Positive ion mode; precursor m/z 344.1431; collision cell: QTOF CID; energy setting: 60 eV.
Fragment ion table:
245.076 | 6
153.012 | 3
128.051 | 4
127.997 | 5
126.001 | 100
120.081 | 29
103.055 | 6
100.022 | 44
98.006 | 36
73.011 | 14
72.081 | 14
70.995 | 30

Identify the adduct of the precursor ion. [M+H]+. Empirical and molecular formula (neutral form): C18H21N3O2S. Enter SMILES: Cc1ncsc1C(=O)NC(Cc1ccccc1)C(=O)N1CCCC1.
